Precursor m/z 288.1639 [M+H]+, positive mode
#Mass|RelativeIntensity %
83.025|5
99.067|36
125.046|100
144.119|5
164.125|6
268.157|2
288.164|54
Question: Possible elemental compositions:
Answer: C14H23ClFN3 (+0.6 ppm), C10H24F2N3O2P (-2.8 ppm), C12H19F2N5O (+3.0 ppm), C11H24ClF2N3O (-3.4 ppm), C7H22FN7O2S (+9.2 ppm); 12 CHNOPSFCl formulas within 10 ppm
Question: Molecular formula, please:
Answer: C12H19F2N5O
Question: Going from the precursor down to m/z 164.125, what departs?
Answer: C4H4N4O
Question: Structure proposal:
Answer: C1(CCNC(=O)Nc2cnnn2C)CCC(F)(F)CC1
Question: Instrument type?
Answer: Bruker timsTOF Pro 2
Question: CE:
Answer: 20/40/60 eV combined
Question: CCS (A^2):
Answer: 173.7
